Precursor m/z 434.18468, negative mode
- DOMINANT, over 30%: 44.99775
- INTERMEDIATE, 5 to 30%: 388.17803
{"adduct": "[M+HCOO]-", "formula": "C19H24FN5O3", "smiles": "Cn1ccc(N2CCCC(NC(=O)NC(CO)Cc3ccc(F)cc3)C2=O)n1", "instrument": "Orbitrap ID-X", "collision_energy": "NCE 20"}
